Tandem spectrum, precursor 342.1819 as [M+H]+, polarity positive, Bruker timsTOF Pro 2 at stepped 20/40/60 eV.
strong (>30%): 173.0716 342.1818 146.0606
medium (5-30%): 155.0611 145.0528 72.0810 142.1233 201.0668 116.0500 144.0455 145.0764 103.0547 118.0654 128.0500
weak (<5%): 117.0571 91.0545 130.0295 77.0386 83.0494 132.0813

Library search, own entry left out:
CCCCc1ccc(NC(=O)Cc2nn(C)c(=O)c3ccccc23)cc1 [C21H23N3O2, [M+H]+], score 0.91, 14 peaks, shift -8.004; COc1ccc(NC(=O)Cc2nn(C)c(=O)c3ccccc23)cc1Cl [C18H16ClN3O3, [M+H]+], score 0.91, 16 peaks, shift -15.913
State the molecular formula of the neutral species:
C19H23N3O3
Annotate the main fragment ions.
201.0668 C11H9N2O2+, 173.0716 C10H9N2O+, 155.0611 C10H7N2+, 145.0764 C9H9N2+, 144.0455 C9H6NO+, 142.1233 C8H16NO+, 118.0654 C8H8N+, 72.0810 C4H10N+
Anything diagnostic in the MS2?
77.0386 = phenyl
double_bond_equivalents:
10
Suggested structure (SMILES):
Cn1nc(CC(=O)N(CC2CCOC2)C2CC2)c2ccccc2c1=O
